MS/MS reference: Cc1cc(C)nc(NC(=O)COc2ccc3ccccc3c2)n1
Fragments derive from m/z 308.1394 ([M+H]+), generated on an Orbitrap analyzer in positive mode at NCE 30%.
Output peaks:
- Major [30-100%]: 164.082 [C8H10N3O+], 165.089 [C8H11N3O+], 124.087 [C6H10N3+]
- Moderate [5-30%]: 123.079 [C6H9N3+], 308.139 [C18H18N3O2+], 290.129 [C18H16N3O+], 157.065 [C11H9O+], 136.087 [C7H10N3+]
- Minor [0-5%]: 185.060 [C12H9O2+], 137.095 [C7H11N3+]
